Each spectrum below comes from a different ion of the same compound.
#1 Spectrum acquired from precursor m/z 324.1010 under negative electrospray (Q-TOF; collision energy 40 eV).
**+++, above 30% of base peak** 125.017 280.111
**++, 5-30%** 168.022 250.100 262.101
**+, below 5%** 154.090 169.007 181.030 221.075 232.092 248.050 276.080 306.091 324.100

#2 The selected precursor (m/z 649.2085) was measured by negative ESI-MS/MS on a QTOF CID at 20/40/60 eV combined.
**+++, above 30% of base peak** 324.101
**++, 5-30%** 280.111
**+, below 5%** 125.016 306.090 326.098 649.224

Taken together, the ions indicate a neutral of 325.1083 from 324.1010 as [M-H]-; 325.1079 from 649.2085 as [2M-H]-.
What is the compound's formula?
C16H20ClNO4
Fragmentation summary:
from the [M-H]- precursor, 280.111 C15H19ClNO2-, 262.101 C15H17ClNO-, 250.100 C14H17ClNO-, 168.022 C8H7ClNO-, 125.017 C7H6Cl-
Best-matching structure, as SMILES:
Cc1cc(C(=O)NCC2(CC(=O)O)CCOCC2)ccc1Cl
